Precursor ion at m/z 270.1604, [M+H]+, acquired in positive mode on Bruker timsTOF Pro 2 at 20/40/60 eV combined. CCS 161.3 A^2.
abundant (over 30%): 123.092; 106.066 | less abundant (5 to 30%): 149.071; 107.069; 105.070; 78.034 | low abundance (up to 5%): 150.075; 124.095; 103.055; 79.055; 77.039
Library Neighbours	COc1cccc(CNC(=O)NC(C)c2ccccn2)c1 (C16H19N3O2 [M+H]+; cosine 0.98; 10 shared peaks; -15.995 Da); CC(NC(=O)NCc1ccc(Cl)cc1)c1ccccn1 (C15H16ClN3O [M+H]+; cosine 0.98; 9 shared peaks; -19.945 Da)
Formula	C16H19N3O
Precursor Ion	C16H20N3O+
Fragments	149.071 C8H9N2O+, 123.092 C7H11N2+, 106.066 C7H8N+, 105.070 C8H9+, 79.055 C6H7+, 78.034 C5H4N+, 77.039 C6H5+
Name	1-(1-phenylethyl)-3-[1-(pyridin-2-yl)ethyl]urea
Smiles	c1ccccc1C(C)NC(=O)NC(C)c1ccccn1
